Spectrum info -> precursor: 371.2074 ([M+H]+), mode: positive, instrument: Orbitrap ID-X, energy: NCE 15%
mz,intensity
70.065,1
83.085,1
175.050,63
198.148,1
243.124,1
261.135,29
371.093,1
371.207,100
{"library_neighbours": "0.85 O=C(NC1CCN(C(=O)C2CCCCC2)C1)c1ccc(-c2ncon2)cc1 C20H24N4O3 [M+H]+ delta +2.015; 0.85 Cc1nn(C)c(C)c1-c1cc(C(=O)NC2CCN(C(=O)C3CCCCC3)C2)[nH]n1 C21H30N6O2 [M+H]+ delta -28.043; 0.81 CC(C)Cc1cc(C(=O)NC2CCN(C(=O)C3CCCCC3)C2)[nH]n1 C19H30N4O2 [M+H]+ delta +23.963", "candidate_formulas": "C20H26N4O3 (-1.0 ppm), C15H27ClN8O (+1.3 ppm), C14H32Cl2N6O (-3.6 ppm); 27 CHNOPSFCl formulas within 5 ppm", "formula": "C20H26N4O3", "fragments": "261.135 C13H17N4O2+; 175.050 C9H7N2O2+", "smiles": "Cn1c(=O)[nH]c2ccc(C(=O)NC3CCN(C(=O)C4CCCCC4)C3)cc21"}
